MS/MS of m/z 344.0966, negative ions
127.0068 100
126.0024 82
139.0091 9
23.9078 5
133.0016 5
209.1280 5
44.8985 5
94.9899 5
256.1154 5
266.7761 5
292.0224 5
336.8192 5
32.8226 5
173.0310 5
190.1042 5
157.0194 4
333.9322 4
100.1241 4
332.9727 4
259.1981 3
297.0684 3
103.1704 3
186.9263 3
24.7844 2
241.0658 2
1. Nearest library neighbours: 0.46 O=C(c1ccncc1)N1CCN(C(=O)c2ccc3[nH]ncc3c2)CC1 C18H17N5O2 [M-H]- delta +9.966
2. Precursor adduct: [M-H]-
3. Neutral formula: C18H19NO4S
4. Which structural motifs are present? carboxylic acid, amide, alcohol, benzene ring, thiophene
5. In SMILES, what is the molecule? O=C(O)c1csc(C(=O)NCC2(CO)CCC2c2ccccc2)c1
6. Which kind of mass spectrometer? Bruker timsTOF Pro 2
7. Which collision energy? 60 eV
8. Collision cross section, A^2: 197.9
